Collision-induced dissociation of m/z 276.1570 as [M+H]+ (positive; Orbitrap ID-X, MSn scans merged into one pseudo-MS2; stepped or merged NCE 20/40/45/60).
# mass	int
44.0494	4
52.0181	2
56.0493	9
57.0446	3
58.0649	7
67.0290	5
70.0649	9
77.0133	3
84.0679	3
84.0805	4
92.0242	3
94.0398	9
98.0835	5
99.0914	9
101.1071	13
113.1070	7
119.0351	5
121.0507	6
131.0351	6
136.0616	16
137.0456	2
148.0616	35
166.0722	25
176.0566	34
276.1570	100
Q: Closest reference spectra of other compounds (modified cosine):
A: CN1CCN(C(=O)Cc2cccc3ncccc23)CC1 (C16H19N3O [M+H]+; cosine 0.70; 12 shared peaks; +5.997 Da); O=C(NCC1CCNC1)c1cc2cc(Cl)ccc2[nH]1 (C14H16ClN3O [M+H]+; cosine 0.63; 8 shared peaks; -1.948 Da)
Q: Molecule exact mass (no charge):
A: 275.1495
Q: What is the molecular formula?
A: C12H17N7O
Q: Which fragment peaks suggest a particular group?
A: 136.0616 = protonated adenine
Q: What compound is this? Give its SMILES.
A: CC1CNCCN1C(=O)Cn1cnc2c(N)ncnc21
